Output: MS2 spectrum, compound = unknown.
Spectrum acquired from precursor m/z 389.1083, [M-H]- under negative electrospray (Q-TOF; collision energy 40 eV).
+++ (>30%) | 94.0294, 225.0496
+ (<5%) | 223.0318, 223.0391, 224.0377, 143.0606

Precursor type [M-H]-; M(neutral) = 389.1083 + 1.0073 = 390.1156 Da.
Formula: C21H18N4O2S, +1.4 ppm, RDBE 15 (one of 156 candidates at 10 ppm).
Major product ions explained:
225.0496 C13H9N2S-, loss of C8H8N2O2
94.0294 C5H4NO-, loss of C16H13N3OS
Which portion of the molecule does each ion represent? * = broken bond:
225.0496 *c1cn(-c2ccccc2)nc1-c1cccs1
94.0294 *n1ccccc1=O
Conclusion: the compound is O=C(NCCn1ccccc1=O)c1cn(-c2ccccc2)nc1-c1cccs1, formula C21H18N4O2S.
